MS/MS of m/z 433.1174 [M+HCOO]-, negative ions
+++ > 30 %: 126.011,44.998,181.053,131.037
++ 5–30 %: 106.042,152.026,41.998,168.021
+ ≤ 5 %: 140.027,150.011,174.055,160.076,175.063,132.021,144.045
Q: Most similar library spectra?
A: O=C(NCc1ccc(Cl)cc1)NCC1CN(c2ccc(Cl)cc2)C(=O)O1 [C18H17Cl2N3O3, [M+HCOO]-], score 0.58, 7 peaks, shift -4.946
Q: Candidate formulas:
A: C20H21ClN2O4 (+0.5 ppm), C9H19F3N10S2 (+1.1 ppm), C13H27Cl2N4O3P (-1.5 ppm), C16H19F3N4O2S (+2.9 ppm), C23H20ClF3 (-3.5 ppm); 72 CHNOPSFCl formulas within 5 ppm
Q: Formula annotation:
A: C20H21ClN2O4
Q: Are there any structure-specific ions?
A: 41.998 = cyanate
Q: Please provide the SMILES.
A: c1(N2CC(CNC(=O)Cc3ccc(OCC)cc3)OC2=O)ccc(Cl)cc1
Q: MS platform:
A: Orbitrap ID-X
Q: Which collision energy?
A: NCE 60%
